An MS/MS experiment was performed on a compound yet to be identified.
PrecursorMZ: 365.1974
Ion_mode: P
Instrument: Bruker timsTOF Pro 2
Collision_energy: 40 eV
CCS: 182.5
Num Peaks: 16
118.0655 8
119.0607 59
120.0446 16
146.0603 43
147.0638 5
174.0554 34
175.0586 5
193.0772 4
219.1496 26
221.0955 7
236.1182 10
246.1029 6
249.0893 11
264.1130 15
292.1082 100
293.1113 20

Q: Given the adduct [M+H]+, what is the neutral mass? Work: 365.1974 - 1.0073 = 364.1901 Da.
Of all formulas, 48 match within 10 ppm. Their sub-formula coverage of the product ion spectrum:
C21H24N4O2 +0.5 ppm, 89%
C11H22F2N10O2 +1.6 ppm, 65%
C14H21FN10O +4.8 ppm, 80%
Top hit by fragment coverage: C21H24N4O2 [+0.5 ppm, RDBE 12]
Explaining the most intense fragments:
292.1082 C17H14N3O2+, loss of diethylamine (C4H11N)
264.1130 C16H14N3O+, loss of C5H11NO
236.1182 C15H14N3+, loss of C6H11NO2
219.1496 C13H19N2O+, loss of C8H6N2O
174.0554 C10H8NO2+, loss of C11H17N3
146.0603 C9H8NO+, loss of C12H17N3O
120.0446 C7H6NO+, loss of C14H19N3O
119.0607 C7H7N2+, loss of C14H18N2O2
118.0655 C8H8N+, loss of C13H17N3O2
Bond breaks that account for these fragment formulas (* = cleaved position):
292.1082 *C(=O)c1cccc(NC(=O)C(C)n2cnc3ccccc32)c1
264.1130 *c1cccc(NC(=O)C(C)n2cnc3ccccc32)c1
174.0554 *C(=O)c1cccc(NC(=O)C(*)C)c1
119.0607 *n1cnc2ccccc21
Solution: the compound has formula C21H24N4O2 and SMILES CCN(CC)C(=O)c1cccc(NC(=O)C(C)n2cnc3ccccc32)c1.
